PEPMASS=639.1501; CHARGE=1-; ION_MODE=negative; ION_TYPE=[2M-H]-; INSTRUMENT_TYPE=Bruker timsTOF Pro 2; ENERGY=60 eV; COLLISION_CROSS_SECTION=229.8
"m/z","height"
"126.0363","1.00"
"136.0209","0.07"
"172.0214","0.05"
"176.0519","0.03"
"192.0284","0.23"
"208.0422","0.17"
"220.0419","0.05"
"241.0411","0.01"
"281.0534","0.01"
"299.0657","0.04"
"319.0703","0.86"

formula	C13H12F4N2O3
fragments	220.0419 C11H7FNO3-; 192.0284 C7H5F3NO2-; 176.0519 C10H7FNO-; 172.0214 C7H4F2NO2-; 136.0209 C7H3FNO-; 126.0363 C6H5FNO-
smiles	O=C(Nc1cc(F)ccc1O)C1CC(=O)N(CC(F)(F)F)C1
